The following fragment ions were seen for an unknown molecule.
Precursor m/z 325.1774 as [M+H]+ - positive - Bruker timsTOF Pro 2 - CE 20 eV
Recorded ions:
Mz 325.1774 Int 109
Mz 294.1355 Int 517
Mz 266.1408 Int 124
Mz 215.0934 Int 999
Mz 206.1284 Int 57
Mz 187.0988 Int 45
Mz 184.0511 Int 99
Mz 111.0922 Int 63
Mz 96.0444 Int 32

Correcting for [M+H]+, the parent compound comes out at 325.1774 - 1.0073 = 324.1701 Da.
Within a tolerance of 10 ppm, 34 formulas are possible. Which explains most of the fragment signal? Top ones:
C9H22ClFN10 -0.1 ppm, 100%
C17H20N6O +0.8 ppm, 100%
C9H24N8O3S +2.8 ppm, 97%
C12H20F4N6 +4.8 ppm, 98%
Result: C17H20N6O (+0.8 ppm, RDBE 11). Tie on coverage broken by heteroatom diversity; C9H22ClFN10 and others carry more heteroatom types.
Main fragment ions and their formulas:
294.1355 C16H16N5O+, loss of methylamine (CH5N)
266.1408 C15H16N5+, loss of C2H5NO
215.0934 C11H11N4O+, loss of C6H10N2
206.1284 C11H16N3O+, loss of C6H5N3
187.0988 C10H11N4+, loss of C7H10N2O
184.0511 C10H6N3O+, loss of C7H15N3
111.0922 C6H11N2+, loss of C11H10N4O
These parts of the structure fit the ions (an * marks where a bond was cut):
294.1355 *C(=O)CC(Nc1ccc(C#N)cn1)C(*)c1c(C)nn(C)c1C
266.1408 *CC(Nc1ccc(C#N)cn1)C(*)c1c(C)nn(C)c1C
215.0934 *C1C(Nc2ccc(C#N)cn2)CC(=O)N1C
206.1284 *C1CC(=O)N(C)C1c1c(C)nn(C)c1C
Hit: 6-{[(2S,3R)-1-methyl-5-oxo-2-(1,3,5-trimethyl-1H-pyrazol-4-yl)pyrrolidin-3-yl]amino}pyridine-3-carbonitrile, C17H20N6O, CN1C(=O)CC(Nc2ccc(C#N)cn2)C1c1c(C)nn(C)c1C
